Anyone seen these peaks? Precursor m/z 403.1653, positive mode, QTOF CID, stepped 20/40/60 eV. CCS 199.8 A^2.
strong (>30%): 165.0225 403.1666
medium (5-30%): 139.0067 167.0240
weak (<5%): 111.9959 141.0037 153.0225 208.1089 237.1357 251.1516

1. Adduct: [M+H]+
2. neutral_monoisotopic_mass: 402.1571
3. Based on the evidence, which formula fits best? C19H23ClN6O2
4. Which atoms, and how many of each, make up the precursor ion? C19H24ClN6O2+
5. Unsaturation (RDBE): 11
6. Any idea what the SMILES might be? c1(C2CCCN(Cc3cn4cc(Cl)ccc4n3)C2)n[nH]cc1NC(=O)COC
